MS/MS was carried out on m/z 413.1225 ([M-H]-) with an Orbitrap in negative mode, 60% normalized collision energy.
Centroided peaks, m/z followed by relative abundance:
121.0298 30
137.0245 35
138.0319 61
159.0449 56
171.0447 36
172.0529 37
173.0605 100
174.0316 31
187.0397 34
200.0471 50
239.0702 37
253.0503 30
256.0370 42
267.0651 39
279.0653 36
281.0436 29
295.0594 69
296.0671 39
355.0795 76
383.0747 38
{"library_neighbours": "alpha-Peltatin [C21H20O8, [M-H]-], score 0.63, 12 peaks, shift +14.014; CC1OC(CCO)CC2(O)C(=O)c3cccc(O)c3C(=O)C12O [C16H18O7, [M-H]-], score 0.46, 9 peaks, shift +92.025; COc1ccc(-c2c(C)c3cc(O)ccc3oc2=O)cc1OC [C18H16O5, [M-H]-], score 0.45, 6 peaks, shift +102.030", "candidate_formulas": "C26H20ClFN2 (-0.3 ppm), C22H22O8 (-4.1 ppm), C27H15FN4 (+4.1 ppm), C23H20F2O5 (+4.6 ppm), C12H19N10O5P (+4.9 ppm); 105 CHNOPSFCl formulas within 5 ppm", "formula": "C22H22O8", "fragments": "355.0795 C19H15O7-; 295.0594 C17H11O5-; 173.0605 C11H9O2-; 159.0449 C10H7O2-; 138.0319 C7H6O3-", "class": "Lignans, neolignans and related compounds / Lignan lactones", "smiles": "O1COc2c1cc1c(c2O)CC2COC(=O)C2C1c1cc(OC)c(OC)c(OC)c1", "name": "beta-Peltatin", "reported_from": "Podophyllum peltatum, Sinopodophyllum hexandrum, among others"}
